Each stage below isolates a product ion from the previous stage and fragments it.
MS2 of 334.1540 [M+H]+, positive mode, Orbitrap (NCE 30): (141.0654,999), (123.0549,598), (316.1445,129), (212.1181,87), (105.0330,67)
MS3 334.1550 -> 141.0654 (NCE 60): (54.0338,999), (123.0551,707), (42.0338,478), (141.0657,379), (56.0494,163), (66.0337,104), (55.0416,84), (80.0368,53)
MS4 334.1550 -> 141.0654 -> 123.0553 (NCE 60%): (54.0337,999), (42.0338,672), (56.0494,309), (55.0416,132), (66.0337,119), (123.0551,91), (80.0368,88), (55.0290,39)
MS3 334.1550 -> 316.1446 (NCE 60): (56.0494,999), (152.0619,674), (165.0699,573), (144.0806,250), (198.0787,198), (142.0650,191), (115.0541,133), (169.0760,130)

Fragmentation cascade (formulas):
C20H20N3O2+ -(H2O)-> C20H18N3O+
- Elemental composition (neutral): C20H19N3O2
- Best-matching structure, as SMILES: Cc1ccc(NC(=O)c2cc(C)n(C)n2)c(C(=O)c2ccccc2)c1
